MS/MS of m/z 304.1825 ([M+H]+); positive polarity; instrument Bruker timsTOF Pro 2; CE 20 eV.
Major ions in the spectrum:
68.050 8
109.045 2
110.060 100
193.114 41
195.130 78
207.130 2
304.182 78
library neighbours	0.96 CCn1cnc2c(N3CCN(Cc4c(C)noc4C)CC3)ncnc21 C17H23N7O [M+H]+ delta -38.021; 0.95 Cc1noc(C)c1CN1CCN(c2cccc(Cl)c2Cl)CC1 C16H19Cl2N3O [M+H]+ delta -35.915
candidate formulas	C19H26ClN (-0.5 ppm), C17H22FN3O (+1.8 ppm), C16H27ClFNO (-4.3 ppm), C17H25N3S (-5.6 ppm), C11H24F3N3O3 (-5.8 ppm); 16 CHNOPSFCl formulas within 10 ppm
formula	C17H22FN3O
precursor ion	C17H23FN3O+
smiles	Cc1noc(C)c1CN1CCN(Cc2ccccc2F)CC1
